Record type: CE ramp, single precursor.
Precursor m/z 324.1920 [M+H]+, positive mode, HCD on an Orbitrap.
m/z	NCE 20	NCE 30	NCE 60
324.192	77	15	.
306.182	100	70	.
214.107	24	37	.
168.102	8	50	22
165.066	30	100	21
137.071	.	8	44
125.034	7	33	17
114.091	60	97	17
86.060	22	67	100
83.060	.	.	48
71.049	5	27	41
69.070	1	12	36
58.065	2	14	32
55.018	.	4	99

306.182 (C16H24N3O3+) is most intense at low collision energy but is overtaken by 86.060 (C4H8NO+) at high collision energy.
- Major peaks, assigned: 306.182 C16H24N3O3+, 168.102 C9H14NO2+, 165.066 C8H9N2O2+, 137.071 C7H9N2O+, 125.034 C5H5N2O2+, 114.091 C6H12NO+, 86.060 C4H8NO+, 83.060 C4H7N2+
- Which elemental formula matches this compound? C16H25N3O4
- Report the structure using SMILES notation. O=C(CCc1nc(C2CCCC2)no1)N1CCOCC1CCO
